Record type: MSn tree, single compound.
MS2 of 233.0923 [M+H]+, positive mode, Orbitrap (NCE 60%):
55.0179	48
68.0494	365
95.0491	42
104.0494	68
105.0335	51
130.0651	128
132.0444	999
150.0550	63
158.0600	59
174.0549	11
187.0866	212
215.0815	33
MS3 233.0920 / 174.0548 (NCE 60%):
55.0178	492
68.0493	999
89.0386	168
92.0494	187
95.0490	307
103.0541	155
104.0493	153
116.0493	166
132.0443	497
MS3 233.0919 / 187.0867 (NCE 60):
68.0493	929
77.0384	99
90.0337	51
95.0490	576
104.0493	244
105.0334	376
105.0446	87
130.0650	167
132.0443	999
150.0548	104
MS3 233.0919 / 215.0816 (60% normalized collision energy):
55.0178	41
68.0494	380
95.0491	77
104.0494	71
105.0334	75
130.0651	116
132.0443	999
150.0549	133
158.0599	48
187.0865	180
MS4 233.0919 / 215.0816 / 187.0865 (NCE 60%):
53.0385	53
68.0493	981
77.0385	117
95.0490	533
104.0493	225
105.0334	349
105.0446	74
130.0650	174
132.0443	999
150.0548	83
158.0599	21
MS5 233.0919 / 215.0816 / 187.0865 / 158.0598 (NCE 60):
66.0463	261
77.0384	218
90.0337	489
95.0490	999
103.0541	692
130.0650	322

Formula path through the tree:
C12H13N2O3+, minus C2H5NO gives C10H8NO2+
C12H13N2O3+, minus CH2O2 gives C11H11N2O+
C12H13N2O3+, minus H2O gives C12H11N2O2+, minus CO gives C11H11N2O+, minus CH3N gives C10H8NO+
Write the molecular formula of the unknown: C12H12N2O3
SMILES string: Cn1c(CCC(=O)O)nc2ccccc2c1=O
Name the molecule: 3-(3-methyl-4-oxo-3,4-dihydroquinazolin-2-yl)propanoic acid
